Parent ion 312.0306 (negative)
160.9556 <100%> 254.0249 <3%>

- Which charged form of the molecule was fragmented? [M-H]-
- Candidate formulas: C11H17ClFNO2S2 (+1.8 ppm), C13H13Cl2N3O2 (-1.9 ppm), C9H13F2N3O3S2 (+4.0 ppm), C7H10F3N7S2 (-4.0 ppm), C9H8FN7O3S (-4.7 ppm); 32 CHNOPSFCl formulas within 5 ppm
- What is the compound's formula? C13H13Cl2N3O2
- Assign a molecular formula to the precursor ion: C13H12Cl2N3O2-
- Equivalents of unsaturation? 8
- Enter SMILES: N(C(=O)COc1ccc(Cl)cc1Cl)c1cc(C)nn1C
- Which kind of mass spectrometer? Orbitrap ID-X
- CE: NCE 30%
